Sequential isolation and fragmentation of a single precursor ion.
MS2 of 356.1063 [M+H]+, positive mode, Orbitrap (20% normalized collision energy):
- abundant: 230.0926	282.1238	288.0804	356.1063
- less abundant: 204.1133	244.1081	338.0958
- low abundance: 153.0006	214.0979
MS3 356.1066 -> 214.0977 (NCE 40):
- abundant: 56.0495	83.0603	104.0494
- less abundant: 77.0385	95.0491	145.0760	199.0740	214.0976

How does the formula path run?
C18H18N3O3S+ -(C6H6O2S)-> C12H12N3O+
State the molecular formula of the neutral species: C18H17N3O3S
Compound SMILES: Cc1c(N2C(=O)CSC2c2ccco2)c(=O)n(-c2ccccc2)n1C
